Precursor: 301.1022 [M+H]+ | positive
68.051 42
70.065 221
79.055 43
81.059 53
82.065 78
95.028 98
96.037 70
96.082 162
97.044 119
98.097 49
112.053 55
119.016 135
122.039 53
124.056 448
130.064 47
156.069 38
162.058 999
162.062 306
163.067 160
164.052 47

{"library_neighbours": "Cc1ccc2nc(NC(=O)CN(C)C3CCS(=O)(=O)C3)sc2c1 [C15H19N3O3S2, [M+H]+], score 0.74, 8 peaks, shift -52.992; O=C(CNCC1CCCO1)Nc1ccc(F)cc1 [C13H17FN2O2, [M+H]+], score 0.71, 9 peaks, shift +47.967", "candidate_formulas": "C15H21ClO2S (-0.5 ppm), C13H17FN2O3S (+1.8 ppm), C8H18ClFN6OS (+4.6 ppm), C11H21ClO7 (-8.9 ppm); 48 CHNOPSFCl formulas within 10 ppm", "formula": "C13H17FN2O3S", "name": "2-[(1,1-dioxo-1lambda6-thiolan-3-yl)(methyl)amino]-N-(3-fluorophenyl)acetamide", "smiles": "CN(CC(=O)Nc1cccc(F)c1)C1CCS(=O)(=O)C1", "instrument": "Bruker timsTOF Pro 2", "collision_energy": "60 eV", "ccs": "167.7"}
